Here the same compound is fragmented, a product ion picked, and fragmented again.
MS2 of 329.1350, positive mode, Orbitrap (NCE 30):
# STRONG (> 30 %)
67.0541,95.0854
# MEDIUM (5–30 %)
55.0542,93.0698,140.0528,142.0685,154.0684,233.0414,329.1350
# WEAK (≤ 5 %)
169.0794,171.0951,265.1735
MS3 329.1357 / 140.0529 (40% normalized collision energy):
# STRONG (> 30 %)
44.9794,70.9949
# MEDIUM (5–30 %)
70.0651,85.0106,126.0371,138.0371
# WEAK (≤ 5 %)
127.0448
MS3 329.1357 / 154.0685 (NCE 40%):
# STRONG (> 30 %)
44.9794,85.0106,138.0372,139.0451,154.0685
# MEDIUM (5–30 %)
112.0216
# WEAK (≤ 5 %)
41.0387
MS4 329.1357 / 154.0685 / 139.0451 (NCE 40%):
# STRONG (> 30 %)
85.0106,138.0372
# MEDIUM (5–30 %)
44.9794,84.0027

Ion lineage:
C15H25N2O2S2+, minus C8H15NO2S gives C7H10NS+
C15H25N2O2S2+, minus C7H13NO2S gives C8H12NS+, minus CH3 gives C7H9NS+
PRECURSOR_TYPE:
[M+H]+
Molecular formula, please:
C15H24N2O2S2
Tentative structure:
CC(C)c1nc(CCNS(=O)(=O)CC2CC3(CC3)C2)cs1
